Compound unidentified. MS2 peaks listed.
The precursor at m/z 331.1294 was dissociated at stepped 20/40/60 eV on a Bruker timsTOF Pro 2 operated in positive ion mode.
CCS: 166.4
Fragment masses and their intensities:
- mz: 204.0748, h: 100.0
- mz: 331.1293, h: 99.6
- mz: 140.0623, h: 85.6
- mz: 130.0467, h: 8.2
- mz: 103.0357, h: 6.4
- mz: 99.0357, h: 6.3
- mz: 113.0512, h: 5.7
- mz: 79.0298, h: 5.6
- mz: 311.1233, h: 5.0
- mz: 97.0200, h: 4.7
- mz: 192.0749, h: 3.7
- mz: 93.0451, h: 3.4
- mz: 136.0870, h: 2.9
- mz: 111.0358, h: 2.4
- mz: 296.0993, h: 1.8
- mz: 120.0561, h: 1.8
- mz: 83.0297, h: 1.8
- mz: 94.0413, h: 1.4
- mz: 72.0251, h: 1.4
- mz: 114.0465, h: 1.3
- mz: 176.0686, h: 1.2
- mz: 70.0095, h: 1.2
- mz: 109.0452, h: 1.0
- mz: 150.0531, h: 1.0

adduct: [M+H]+
formula: C13H14F4N6
smiles: CN(Cc1nnc2n1CC(C(F)(F)F)CC2)c1nccnc1F
